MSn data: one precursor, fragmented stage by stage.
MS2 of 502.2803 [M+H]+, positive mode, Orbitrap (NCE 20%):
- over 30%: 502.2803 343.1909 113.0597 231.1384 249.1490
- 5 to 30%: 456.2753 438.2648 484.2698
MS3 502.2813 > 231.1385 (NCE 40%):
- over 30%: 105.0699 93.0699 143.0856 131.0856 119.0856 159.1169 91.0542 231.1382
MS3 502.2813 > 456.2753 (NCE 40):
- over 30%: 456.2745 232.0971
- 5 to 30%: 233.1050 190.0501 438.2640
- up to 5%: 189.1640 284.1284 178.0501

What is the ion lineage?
C28H40NO7+ -(C13H21NO5)-> C15H19O2+
C28H40NO7+ -(CH2O2)-> C27H38NO5+
FORMULA: C28H39NO7
CLASS: Amino acids, peptides, and analogues
NP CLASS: Terpenoids; Pseudoalkaloids
SMILES: CC(C)C(C(=O)O)N1Cc2c(cc(O)c3c2OC2(C3)C(C)CCC3C(C)(C)C(O)C(O)CC32C)C1=O
REPORTED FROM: Stachybotrys chartarum
